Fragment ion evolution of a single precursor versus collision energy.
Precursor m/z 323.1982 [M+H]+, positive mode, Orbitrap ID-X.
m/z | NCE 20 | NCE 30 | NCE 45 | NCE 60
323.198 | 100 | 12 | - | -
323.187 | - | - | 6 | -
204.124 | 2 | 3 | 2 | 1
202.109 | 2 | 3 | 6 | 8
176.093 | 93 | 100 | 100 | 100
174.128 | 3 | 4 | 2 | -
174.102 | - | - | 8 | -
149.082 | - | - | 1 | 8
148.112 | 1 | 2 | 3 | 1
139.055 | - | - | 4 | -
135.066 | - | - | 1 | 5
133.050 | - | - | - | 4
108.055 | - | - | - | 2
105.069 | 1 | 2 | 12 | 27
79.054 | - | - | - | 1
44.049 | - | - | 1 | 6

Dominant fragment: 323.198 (C18H23N6+) at low energy, 176.093 (C8H10N5+) at high energy.
Formula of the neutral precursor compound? C18H22N6. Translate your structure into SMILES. Cn1cnc2c(N3CCN(CCc4ccccc4)CC3)ncnc21.
